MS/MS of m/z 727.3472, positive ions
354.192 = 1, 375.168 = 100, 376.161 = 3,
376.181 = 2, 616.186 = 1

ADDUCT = [2M+Na]+
FORMULA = C21H24N2O3
FRAGMENTS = 375.168 C21H24N2NaO3+
INSTRUMENT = Bruker timsTOF Pro 2
COLLISION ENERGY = 20/40/60 eV combined
CCS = 258.3
